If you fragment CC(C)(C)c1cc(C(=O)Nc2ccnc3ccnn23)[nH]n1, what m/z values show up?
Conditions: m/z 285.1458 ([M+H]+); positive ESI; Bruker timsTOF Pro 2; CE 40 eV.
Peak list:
        MZ        int assignment
--------------------------------
   151.087        100  C8H11N2O+
   135.067         12    C6H7N4+
   136.064          6
   108.069          4    C6H8N2+
